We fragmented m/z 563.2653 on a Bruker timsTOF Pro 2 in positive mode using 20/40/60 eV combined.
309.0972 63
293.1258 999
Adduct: [2M+Na]+
Formula: C16H18N2O2
